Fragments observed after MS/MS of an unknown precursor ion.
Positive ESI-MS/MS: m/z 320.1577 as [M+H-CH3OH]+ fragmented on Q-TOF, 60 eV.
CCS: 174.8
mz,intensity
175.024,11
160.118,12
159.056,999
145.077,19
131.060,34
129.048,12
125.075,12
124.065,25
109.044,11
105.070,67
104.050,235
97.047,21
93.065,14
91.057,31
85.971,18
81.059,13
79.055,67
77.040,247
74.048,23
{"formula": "C18H23F2N3O2", "smiles": "COC1(CNC(=O)c2nn(C)c3ccccc23)CCC(C(F)F)CC1", "name": "N-{[4-(difluoromethyl)-1-methoxycyclohexyl]methyl}-1-methyl-1H-indazole-3-carboxamide"}
